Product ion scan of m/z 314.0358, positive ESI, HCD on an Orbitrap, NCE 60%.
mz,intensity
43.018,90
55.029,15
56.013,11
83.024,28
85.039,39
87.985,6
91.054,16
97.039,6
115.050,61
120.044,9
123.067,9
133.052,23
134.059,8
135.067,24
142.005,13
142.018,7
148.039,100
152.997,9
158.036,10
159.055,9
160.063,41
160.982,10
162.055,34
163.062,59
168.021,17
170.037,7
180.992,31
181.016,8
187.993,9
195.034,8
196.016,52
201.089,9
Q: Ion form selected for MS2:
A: [M+H]+
Q: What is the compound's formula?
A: C12H12ClN3O3S
Q: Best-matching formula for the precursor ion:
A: C12H13ClN3O3S+
Q: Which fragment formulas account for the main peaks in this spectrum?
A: 196.016 C9H7ClNO2+; 148.039 C8H6NO2+; 43.018 C2H3O+
Q: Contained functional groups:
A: amide; methoxy; thioether; benzene ring; aryl chloride
Q: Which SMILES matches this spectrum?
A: COc1ccc(NC(=O)CSc2nnc(C)o2)cc1Cl
